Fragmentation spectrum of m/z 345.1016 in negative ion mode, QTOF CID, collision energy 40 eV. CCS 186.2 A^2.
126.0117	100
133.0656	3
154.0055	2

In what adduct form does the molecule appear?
[M-H]-
Candidate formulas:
C18H19ClN2O3 (+1.3 ppm), C13H22ClF3N2OS (-1.4 ppm), C10H24FN4O2PS2 (+7.6 ppm), C15H20ClF5O (-9.8 ppm); 89 CHNOPSFCl formulas within 10 ppm
What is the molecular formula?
C18H19ClN2O3
Major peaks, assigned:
133.0656 C9H9O-; 126.0117 C6H5ClN-
Which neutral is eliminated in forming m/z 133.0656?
C9H9ClN2O2
Deduced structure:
C(NC(=O)C(=O)Nc1cccc(Cl)c1)C(CCO)c1ccccc1
What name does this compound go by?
N-(3-chlorophenyl)-N'-(4-hydroxy-2-phenylbutyl)ethanediamide
